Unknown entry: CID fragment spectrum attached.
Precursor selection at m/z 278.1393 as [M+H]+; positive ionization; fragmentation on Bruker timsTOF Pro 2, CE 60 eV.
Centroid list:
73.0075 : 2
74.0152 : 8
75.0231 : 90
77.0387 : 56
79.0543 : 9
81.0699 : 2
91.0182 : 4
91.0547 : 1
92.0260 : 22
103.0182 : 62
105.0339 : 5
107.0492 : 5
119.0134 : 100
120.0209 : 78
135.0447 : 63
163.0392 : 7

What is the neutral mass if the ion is [M+H]+? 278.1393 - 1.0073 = 277.1320 Da.
Candidates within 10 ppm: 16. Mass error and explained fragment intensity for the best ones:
C15H19NO4 +2.2 ppm, 100%
C13H16FN5O -6.7 ppm, 52%
C8H16FN7O3 +7.8 ppm, 36%
C15H20ClN3 -9.2 ppm, 51%
Fragment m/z 163.0392 (C9H7O3+) is derivable from C15H19NO4 only; C13H16FN5O lacks the atoms for it.
best_formula=C15H19NO4 ppm_error=+2.2 rdbe=7
Given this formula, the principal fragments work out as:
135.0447 C8H7O2+, loss of C7H13NO2
120.0209 C7H4O2+, loss of C8H16NO2
119.0134 C7H3O2+, loss of C8H17NO2
103.0182 C7H3O+, loss of C8H17NO3
92.0260 C6H4O+, loss of C9H16NO3
79.0543 C6H7+, loss of C9H13NO4
77.0387 C6H5+, loss of C9H15NO4; phenyl
75.0231 C6H3+, loss of C9H17NO4
74.0152 C6H2+, loss of C9H18NO4
Suggested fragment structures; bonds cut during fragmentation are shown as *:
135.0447 *c1cccc(C(=O)OC)c1
120.0209 *OC(=O)c1cccc(*)c1
119.0134 *OC(=O)c1cccc(*)c1
79.0543 *c1cccc(*)c1
So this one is methyl 3-{[1-(oxolan-2-yl)ethyl]carbamoyl}benzoate, C15H19NO4, with SMILES COC(=O)c1cccc(C(=O)NC(C)C2CCCO2)c1.
